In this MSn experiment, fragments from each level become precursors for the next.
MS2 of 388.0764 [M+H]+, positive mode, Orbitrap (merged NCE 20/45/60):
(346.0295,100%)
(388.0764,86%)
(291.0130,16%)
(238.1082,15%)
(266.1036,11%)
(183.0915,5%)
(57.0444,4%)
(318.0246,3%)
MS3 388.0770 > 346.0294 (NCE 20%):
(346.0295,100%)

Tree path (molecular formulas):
C17H19BrN5O+ -(C3H6)-> C14H13BrN5O+
formula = C17H18BrN5O
smiles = O1CCn2cc(-c3nc(C)nn3C(C)C)nc2-c2ccc(Br)cc21
